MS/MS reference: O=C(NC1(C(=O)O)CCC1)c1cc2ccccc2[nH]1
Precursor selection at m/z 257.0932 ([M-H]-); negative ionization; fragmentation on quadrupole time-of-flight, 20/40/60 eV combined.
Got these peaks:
mass|norm. int.|ion
116.050|1.00|C8H6N-
213.103|0.71|C13H13N2O-
185.072|0.44|C11H9N2O-
257.093|0.34|C14H13N2O3-
159.056|0.03|C9H7N2O-
